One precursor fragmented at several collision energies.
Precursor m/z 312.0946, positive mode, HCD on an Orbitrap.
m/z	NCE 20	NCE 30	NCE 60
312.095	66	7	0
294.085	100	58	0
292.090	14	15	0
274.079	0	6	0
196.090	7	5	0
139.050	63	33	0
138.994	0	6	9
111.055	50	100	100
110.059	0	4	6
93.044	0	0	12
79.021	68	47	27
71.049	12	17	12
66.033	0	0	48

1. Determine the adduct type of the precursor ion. [M+H]+
2. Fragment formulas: 294.085 C14H11F3N3O+; 292.090 C14H12F2N3O2+; 93.044 C5H5N2+
3. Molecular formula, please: C14H12F3N3O2
4. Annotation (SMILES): COc1ccc(C(F)(F)F)cc1NC(=O)c1cncc(C)n1
